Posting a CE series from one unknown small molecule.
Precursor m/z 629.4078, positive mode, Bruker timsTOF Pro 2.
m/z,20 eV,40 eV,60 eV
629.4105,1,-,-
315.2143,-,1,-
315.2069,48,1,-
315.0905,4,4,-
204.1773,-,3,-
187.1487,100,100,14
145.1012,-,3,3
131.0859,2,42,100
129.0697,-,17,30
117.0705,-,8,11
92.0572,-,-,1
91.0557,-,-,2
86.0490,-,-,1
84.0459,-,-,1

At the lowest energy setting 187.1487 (C14H19+) is the base peak; at the highest, 131.0859 (C10H11+) is.
ADDUCT: [2M+H]+
FORMULA: C19H26N2O2
SMILES: CC(C)Cc1ccc(C(NC(=O)C2CCC(=O)N2)C2CC2)cc1
